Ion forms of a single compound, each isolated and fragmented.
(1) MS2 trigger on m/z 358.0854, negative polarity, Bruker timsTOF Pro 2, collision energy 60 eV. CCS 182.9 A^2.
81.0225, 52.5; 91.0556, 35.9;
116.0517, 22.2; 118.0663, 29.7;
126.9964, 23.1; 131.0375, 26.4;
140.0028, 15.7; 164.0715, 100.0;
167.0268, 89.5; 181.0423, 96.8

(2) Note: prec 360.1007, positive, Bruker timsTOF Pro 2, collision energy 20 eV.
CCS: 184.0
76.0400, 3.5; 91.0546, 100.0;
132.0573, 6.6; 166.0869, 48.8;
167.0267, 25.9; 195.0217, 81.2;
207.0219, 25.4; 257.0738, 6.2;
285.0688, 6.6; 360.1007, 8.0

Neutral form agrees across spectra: 359.0927 from 358.0854 as [M-H]-; 359.0934 from 360.1007 as [M+H]+.
{"formula": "C19H18ClNO4", "fragments": "from the [M-H]- precursor, 181.0423 C10H10ClO-, 167.0268 C9H8ClO-, 164.0715 C9H10NO2-, 91.0556 C7H7-, 81.0225 C4H3NO-", "smiles": "O=C(O)CN(Cc1ccccc1)C(=O)C1COc2ccc(Cl)cc2C1"}
